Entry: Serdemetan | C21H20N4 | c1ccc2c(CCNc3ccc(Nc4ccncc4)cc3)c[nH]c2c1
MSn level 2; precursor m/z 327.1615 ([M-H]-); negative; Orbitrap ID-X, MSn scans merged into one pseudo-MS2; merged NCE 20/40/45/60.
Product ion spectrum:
78.0348 = 111, 105.0457 = 47, 130.0659 = 25, 183.0800 = 236, 184.0878 = 999, 196.0877 = 32, 327.1601 = 730
